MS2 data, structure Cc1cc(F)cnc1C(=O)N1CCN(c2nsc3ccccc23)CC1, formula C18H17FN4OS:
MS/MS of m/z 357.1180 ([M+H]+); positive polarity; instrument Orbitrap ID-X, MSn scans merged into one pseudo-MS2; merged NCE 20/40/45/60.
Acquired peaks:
45.033 5
57.013 13
63.023 11
83.029 31
90.034 3
110.040 11
128.050 100
137.051 17
138.035 4
156.045 38
177.048 14
181.077 29
218.075 2
314.076 2
357.117 91
